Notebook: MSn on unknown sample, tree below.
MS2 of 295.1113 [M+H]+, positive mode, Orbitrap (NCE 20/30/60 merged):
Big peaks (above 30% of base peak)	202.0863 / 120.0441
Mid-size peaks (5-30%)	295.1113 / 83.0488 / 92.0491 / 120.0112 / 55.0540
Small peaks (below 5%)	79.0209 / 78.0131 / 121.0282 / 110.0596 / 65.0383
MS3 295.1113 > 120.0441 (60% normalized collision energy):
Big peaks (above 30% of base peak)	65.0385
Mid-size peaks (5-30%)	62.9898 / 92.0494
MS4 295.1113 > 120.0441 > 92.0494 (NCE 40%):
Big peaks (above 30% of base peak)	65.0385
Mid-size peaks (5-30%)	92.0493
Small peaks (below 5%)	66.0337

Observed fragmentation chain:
C14H19N2O3S+ -(C7H13NO2S)-> C7H6NO+ -(CO)-> C6H6N+
formula: C14H18N2O3S
name: N-[dimethyl(oxo)-lambda6-sulfanylidene]-4-(2-methylcyclopropaneamido)benzamide
smiles: CC1CC1C(=O)Nc1ccc(C(=O)N=S(C)(C)=O)cc1
